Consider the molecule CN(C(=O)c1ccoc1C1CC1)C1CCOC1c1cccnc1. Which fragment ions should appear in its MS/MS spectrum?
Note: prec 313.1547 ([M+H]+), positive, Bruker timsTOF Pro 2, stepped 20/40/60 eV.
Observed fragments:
{"peak_list": [[77.039, 17, "C6H5+"], [79.042, 6, "C5H5N+"], [79.054, 12, "C6H7+"], [80.049, 9, "C5H6N+"], [103.055, 5, "C8H7+"], [107.050, 23, "C7H7O+"], [121.065, 6, "C8H9O+"], [130.066, 9, "C9H8N+"], [131.050, 15, "C9H7O+"], [135.045, 19, "C8H7O2+"], [148.076, 100, "C9H10NO+"], [313.155, 87, "C18H21N2O3+"]]}
CCS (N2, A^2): 177.7
